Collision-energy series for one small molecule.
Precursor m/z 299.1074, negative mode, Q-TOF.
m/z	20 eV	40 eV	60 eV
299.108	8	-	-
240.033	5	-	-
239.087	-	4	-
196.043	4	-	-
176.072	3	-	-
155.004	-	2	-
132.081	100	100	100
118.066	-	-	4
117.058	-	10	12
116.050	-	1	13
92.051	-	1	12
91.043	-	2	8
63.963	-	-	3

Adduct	[M-H]-
Fragments	132.081 C9H10N-, 116.050 C8H6N-, 92.051 C6H6N-
Formula	C13H20N2O4S
Smiles	CCN(C)S(=O)(=O)Nc1ccc(C(C)CC(=O)O)cc1
